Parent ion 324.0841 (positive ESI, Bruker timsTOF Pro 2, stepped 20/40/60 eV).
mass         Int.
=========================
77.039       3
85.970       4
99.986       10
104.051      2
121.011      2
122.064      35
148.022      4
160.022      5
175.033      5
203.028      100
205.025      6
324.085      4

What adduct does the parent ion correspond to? [M+H]+. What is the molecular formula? C14H17N3O2S2. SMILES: CC(CS(C)=O)NC(=O)Nc1cc(-c2ccccc2)ns1.
